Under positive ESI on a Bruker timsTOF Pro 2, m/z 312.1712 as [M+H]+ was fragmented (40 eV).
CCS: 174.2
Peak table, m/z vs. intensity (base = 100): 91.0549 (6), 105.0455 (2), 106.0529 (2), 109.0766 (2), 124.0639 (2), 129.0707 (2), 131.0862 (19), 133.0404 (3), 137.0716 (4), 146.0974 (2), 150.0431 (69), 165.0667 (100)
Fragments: 165.0667 C8H9N2O2+, 150.0431 C7H6N2O2+, 137.0716 C7H9N2O+, 131.0862 C10H11+, 91.0549 C7H7+
Diagnostic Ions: 91.0549 = benzyl/tropylium
Formula: C18H21N3O2
Rdbe: 10
Groups: methoxy, urea, benzene ring, pyridine, pyrrolidine
Smiles: COc1ncc(C)cc1NC(=O)N1CCCC1c1ccccc1
